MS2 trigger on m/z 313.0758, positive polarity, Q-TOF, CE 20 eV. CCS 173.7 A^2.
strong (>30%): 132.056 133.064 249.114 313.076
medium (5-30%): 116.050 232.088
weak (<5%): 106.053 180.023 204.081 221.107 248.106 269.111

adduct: [M+H]+
formula: C15H12N4O2S
groups: aniline nitrogen; nitrile; sulfonamide; benzene ring; pyrazole
smiles: c12ccc(NS(=O)(=O)Cc3ccccc3C#N)cc1cn[nH]2
name: 1-(2-cyanophenyl)-N-(1H-indazol-5-yl)methanesulfonamide
